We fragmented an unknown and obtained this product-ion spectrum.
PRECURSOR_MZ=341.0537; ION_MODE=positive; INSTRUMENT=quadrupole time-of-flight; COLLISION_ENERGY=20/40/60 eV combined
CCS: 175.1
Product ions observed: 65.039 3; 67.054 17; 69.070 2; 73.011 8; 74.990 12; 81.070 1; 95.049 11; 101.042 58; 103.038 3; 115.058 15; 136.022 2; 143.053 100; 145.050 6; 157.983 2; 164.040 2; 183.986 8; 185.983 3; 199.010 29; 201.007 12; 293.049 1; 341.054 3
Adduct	[M+H]+
Fragments	199.010 C8H8ClN2S+, 143.053 C7H11OS+, 115.058 C6H11S+, 101.042 C5H9S+, 67.054 C5H7+
Formula	C15H17ClN2OS2
Rdbe	8
Smiles	CSCC1(CC(=O)N(C)c2nc3cc(Cl)ccc3s2)CC1
